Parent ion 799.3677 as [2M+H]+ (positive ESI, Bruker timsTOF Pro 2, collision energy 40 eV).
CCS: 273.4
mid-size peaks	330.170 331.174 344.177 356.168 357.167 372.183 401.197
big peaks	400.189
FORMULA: C22H21N7O
SMILES: O=C(Nc1ccc(Cc2nnn[nH]2)cc1)C1CCn2c(cnc2-c2ccccc2)C1
